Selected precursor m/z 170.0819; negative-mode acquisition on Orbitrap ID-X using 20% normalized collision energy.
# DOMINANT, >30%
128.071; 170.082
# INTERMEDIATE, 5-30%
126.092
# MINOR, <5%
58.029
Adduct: [M-H]-
Neutral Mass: 171.0895
Fragments: 128.071 C6H10NO2-; 126.092 C7H12NO-
Neutral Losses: C2H2O (ketene) to 128.071; CO2 (carbon dioxide) to 126.092
Formula: C8H13NO3
Groups: carboxylic acid, amide
Smiles: CC(=O)NC1(C(=O)O)CCCC1
